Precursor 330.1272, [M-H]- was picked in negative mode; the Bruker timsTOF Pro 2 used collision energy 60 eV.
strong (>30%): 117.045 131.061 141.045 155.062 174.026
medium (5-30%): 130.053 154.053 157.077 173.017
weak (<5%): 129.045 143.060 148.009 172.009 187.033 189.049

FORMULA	C17H21N3O2S
GROUPS	alcohol; urea; pyridine; thiophene
SMILES	Cc1cc(-c2ncccc2NC(=O)NC2(CO)CCCC2)cs1
